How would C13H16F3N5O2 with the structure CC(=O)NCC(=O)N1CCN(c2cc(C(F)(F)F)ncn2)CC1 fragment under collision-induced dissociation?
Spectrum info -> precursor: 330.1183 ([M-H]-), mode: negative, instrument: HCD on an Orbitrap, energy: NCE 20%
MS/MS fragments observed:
strong (>30%): 330.1166
medium (5-30%): 231.0851 288.1070
weak (<5%): 141.0665
